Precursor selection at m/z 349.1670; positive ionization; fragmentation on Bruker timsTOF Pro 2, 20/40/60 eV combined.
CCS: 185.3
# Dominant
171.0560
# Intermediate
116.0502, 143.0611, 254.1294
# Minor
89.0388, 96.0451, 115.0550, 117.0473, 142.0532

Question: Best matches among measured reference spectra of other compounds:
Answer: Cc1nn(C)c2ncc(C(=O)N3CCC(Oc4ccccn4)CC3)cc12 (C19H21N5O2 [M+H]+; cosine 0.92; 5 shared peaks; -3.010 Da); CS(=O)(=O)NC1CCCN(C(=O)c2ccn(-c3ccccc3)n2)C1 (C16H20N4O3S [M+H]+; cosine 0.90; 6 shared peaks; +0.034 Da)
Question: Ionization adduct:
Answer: [M+H]+
Question: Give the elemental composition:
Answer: C20H20N4O2
Question: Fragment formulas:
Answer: 254.1294 C15H16N3O+, 171.0560 C10H7N2O+, 143.0611 C9H7N2+, 142.0532 C9H6N2+, 116.0502 C8H6N+
Question: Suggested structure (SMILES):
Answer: O=C(c1ccc(-n2cccn2)cc1)N1CCC(Oc2ccccn2)CC1
